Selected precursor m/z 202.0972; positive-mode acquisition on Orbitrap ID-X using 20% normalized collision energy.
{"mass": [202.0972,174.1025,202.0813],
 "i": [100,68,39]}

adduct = [M+H-H2O]+
neutral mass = 219.1008
formula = C11H13N3O2
fragments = 174.1025 C10H12N3+
smiles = Cc1ccc(C)n1-c1c(C(=O)O)cnn1C
